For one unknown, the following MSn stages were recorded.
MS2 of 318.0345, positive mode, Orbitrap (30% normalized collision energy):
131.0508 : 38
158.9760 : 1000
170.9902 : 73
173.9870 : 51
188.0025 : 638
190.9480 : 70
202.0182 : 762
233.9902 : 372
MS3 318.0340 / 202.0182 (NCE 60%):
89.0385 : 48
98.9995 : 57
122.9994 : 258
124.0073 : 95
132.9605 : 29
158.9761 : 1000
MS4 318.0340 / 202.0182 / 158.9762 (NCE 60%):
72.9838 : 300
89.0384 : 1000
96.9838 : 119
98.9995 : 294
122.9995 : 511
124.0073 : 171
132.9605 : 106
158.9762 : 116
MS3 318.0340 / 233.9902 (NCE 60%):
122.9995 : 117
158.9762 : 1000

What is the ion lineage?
C11H14Cl2N5S+, minus C2H4N4 gives C9H10Cl2NS+
What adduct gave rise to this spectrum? [M+H]+. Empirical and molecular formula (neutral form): C11H13Cl2N5S. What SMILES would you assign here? Cn1nnnc1SCCNCc1c(Cl)cccc1Cl. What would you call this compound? N-(2,6-dichlorobenzyl)-2-[(1-methyl-1H-tetrazol-5-yl)sulfanyl]ethanamine.
